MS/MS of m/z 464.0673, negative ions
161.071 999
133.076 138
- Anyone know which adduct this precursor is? [M+Cl]-
- What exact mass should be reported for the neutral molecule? 429.0970
- MolecularFormula: C18H18F3N3O4S
- What's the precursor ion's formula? C18H18ClF3N3O4S-
- What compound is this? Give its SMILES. Cc1nn(CCNS(=O)(=O)c2ccc(OC(F)(F)F)cc2)c(C)c1-c1ccco1
- Instrument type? Orbitrap ID-X
- CE: 60% (normalized)
